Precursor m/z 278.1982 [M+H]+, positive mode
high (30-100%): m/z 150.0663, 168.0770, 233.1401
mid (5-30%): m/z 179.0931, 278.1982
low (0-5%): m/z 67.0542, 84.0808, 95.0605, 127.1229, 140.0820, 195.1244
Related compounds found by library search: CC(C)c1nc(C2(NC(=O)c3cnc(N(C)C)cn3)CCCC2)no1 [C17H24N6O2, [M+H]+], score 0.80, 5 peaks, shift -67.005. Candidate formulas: C11H24FN5O2 (-1.7 ppm), C14H23N5O (+2.4 ppm), C12H28N3O2P (-3.6 ppm), C14H31NS2 (+4.1 ppm), C13H28ClN3O (-4.2 ppm). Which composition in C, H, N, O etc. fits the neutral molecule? C14H23N5O. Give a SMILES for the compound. CN(C)c1cnc(C(=O)N2CCCC(N(C)C)C2)cn1. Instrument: Orbitrap ID-X. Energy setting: NCE 30.
